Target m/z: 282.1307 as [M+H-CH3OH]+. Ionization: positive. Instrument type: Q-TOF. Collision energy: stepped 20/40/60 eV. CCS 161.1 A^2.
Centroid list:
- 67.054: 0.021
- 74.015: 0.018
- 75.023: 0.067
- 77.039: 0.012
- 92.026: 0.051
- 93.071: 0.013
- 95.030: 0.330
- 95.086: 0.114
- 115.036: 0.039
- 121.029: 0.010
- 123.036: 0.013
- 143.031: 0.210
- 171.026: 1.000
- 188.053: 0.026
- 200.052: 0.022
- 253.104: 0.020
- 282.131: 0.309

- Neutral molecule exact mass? 313.1489
- Determine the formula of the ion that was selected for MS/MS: C15H18F2NO2+
- For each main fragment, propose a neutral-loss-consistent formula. 171.026 C8H5F2O2+, 143.031 C7H5F2O+, 115.036 C6H5F2+, 95.086 C7H11+, 95.030 C6H4F+, 92.026 C6H4O+, 75.023 C6H3+
- Annotate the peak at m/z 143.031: C7H5F2O+
- Going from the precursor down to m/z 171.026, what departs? C7H13N
- What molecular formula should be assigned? C16H21F2NO3
- DBE: 6
- Functional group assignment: amide; methoxy; benzene ring
- Deduced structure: COC1(C)CCCN(C(=O)c2cccc(OC(F)F)c2)CC1
- Identity: 1-[3-(difluoromethoxy)benzoyl]-4-methoxy-4-methylazepane
